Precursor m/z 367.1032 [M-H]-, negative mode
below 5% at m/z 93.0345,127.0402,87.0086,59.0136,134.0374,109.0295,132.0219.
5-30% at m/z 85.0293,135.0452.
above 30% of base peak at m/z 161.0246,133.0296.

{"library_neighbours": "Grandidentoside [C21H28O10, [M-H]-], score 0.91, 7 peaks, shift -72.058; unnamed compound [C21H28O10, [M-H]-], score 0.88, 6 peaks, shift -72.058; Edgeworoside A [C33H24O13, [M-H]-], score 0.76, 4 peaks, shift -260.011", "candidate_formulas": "C17H20O9 (-0.7 ppm), C17H19F2N2O3P (+0.9 ppm), C23H22Cl2 (+1.7 ppm), C10H23ClF2N4O4S (+2.2 ppm), C14H12N10O3 (+3.0 ppm); 61 CHNOPSFCl formulas within 5 ppm", "formula": "C17H20O9", "fragments": "161.0246 C9H5O3-, 133.0296 C8H5O2-, 85.0293 C4H5O2-", "class": "Organic oxygen compounds > Organooxygen compounds > Alcohols and polyols", "groups": "ester; phenol; alcohol; methoxy; benzene ring", "smiles": "COC(=O)C1(O)CC(O)C(O)C(OC(=O)C=Cc2ccc(O)c(O)c2)C1", "reported_from": "Sinoadina racemosa, Chimarrhis turbinata and others", "instrument": "Orbitrap ID-X", "collision_energy": "NCE 60%"}
